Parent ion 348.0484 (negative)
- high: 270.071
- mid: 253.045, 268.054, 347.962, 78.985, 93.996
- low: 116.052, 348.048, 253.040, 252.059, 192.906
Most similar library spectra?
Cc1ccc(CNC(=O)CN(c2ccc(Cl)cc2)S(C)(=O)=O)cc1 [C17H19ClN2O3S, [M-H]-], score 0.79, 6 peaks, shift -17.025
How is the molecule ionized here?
[M-H]-
Formula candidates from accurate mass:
C15H15N3O3S2 (+0.6 ppm), C12H8FN7O5 (-4.1 ppm), C15H18ClF2NS2 (+5.6 ppm); 104 CHNOPSFCl formulas within 10 ppm
Deduce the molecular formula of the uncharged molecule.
C15H15N3O3S2
Assign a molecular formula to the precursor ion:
C15H14N3O3S2-
Annotation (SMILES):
CS(=O)(=O)N(CC(=O)NCc1cccs1)c1ccc(C#N)cc1
MS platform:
Bruker timsTOF Pro 2
CE:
20 eV
CCS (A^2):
182.0
